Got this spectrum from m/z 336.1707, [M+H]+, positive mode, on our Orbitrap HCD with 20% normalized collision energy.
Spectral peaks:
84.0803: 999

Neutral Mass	335.1634
Formula	C20H21N3O2
Smiles	C1CCCN1Cc1nc(-c2ccc(OCc3ccccc3)cc2)no1
